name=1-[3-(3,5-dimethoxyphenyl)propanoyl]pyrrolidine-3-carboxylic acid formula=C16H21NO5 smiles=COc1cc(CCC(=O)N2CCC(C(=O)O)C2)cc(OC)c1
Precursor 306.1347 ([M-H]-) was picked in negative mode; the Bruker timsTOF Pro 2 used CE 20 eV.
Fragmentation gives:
```
306.1345 -- 100,
114.0557 -- 53,
262.1452 -- 49,
208.0977 -- 22,
177.0554 -- 3,
191.0708 -- 2
```
CCS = 192.8
